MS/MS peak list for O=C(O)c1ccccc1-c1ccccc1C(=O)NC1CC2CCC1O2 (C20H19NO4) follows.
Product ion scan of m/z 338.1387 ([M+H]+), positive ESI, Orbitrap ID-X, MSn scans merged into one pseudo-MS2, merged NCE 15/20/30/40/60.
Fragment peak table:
79.054 24 C6H7+
145.065 5
152.062 70 C12H8+
153.070 49 C12H9+
169.065 6 C12H9O+
181.065 100 C13H9O+
320.128 40 C20H18NO3+
338.139 8 C20H20NO4+
